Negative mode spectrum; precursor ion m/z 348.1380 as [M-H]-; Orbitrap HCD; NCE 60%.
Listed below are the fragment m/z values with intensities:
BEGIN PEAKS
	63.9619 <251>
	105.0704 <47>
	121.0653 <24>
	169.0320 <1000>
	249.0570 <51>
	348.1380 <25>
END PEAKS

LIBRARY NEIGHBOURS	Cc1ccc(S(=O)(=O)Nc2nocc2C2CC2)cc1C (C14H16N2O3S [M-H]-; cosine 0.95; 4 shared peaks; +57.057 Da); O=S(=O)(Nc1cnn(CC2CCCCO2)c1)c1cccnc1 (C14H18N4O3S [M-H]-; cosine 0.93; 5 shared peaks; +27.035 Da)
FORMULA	C17H23N3O3S
FRAGMENTS	105.0704 C8H9-, 63.9619 O2S-
SMILES	C(C1CCOCC1)n1cc(NS(=O)(=O)c2cc(C)ccc2C)cn1
